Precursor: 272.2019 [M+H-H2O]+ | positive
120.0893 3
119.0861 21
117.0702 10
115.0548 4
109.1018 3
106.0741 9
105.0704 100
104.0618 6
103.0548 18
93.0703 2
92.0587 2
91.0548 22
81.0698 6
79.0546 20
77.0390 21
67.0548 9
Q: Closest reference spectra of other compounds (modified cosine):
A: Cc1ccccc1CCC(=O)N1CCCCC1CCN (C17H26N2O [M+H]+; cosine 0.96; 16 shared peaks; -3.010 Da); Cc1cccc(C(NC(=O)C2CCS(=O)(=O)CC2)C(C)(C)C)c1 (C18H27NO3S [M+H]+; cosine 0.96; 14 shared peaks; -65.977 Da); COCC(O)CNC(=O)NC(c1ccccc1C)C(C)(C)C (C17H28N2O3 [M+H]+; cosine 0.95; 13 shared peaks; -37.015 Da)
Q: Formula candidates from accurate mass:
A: C18H27NO2 (+3.5 ppm), C15H31NO2S (-8.2 ppm), C11H24FN7O (+8.8 ppm); 7 CHNOPSFCl formulas within 10 ppm
Q: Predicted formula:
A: C18H27NO2
Q: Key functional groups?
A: amide, alcohol, benzene ring
Q: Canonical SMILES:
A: Cc1ccc(CCC(=O)NCC2(C)CCCCC2O)cc1
Q: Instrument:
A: Bruker timsTOF Pro 2
Q: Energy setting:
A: 60 eV
Q: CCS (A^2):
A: 165.5
